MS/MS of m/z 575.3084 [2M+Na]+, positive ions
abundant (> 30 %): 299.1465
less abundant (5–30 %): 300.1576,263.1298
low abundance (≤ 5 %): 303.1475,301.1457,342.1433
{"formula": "C14H20N4O2", "precursor_ion": "C28H40N8NaO4+", "instrument": "Bruker timsTOF Pro 2", "collision_energy": "40 eV", "ccs": "226.7"}
